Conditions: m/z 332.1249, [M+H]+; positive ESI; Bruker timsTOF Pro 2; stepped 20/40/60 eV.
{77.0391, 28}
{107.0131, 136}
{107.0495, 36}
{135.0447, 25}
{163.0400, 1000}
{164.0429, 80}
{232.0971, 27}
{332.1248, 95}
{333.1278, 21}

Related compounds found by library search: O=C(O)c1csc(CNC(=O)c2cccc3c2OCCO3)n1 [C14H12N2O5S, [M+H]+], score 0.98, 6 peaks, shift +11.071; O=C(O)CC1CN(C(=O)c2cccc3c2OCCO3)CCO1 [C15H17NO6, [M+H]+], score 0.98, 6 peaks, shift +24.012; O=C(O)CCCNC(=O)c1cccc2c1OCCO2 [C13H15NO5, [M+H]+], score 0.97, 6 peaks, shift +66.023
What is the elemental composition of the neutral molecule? C16H17N3O5
Can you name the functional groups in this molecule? amide; benzene ring; pyrazole
Propose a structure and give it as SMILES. O=C(NC1COCC1Oc1cn[nH]c1)c1cccc2c1OCCO2
